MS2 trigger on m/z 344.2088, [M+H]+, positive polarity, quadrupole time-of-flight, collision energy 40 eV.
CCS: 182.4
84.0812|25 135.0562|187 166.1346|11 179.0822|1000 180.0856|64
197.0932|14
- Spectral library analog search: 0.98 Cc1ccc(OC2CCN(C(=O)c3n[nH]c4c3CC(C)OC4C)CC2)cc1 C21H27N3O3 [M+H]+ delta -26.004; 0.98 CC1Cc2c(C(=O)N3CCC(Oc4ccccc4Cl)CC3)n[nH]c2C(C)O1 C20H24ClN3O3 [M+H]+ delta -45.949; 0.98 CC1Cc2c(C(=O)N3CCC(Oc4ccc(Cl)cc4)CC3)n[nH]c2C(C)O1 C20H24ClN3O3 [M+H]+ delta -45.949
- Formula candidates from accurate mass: C18H25N5O2 (+2.0 ppm), C14H30FNO7 (+2.6 ppm), C18H33NOS2 (+3.4 ppm), C12H27F2N5O4 (-4.6 ppm), C13H25F4N5O (+5.8 ppm); 29 CHNOPSFCl formulas within 10 ppm
- Proposed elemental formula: C18H25N5O2
- Identify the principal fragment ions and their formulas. 179.0822 C9H11N2O2+; 135.0562 C7H7N2O+
- Connectivity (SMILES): Cc1ccn(C2CCN(C(=O)c3n[nH]c4c3CC(C)OC4C)CC2)n1
